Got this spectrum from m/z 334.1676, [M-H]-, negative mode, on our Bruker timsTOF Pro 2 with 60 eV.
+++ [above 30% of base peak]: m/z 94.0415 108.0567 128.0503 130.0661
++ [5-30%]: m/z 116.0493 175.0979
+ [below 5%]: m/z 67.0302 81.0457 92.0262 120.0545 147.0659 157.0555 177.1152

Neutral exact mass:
335.1746
Which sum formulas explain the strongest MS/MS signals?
130.0661 C9H8N-, 128.0503 C9H6N-, 94.0415 C4H4N3-
Neutral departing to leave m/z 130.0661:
C10H12N4O
Formula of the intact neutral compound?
C19H21N5O
Count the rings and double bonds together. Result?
12
What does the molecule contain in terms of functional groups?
amide; aniline nitrogen; benzene ring; indole; piperidine; pyrimidine
Best-matching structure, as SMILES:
O=C(Cc1c[nH]c2ccccc12)NC1CCCN(c2ncccn2)C1
